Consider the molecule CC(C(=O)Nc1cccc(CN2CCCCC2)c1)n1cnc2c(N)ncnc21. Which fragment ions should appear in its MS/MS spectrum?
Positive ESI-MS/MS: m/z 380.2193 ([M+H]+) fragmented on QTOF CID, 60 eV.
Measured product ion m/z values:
mz[115.0546] = 14
mz[117.0582] = 9
mz[132.0814] = 11
mz[136.0627] = 13
mz[142.0656] = 29
mz[148.0623] = 100
mz[160.0764] = 9
mz[162.0788] = 25
CCS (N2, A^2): 198.6
